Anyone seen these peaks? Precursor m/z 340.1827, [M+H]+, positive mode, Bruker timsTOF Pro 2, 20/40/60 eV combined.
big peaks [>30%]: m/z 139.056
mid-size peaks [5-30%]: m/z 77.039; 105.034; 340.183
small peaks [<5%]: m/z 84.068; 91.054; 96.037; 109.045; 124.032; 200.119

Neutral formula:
C20H22FN3O
Write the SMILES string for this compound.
COc1ccc(CN2CCN(Cc3ccccc3C#N)CC2)cc1F
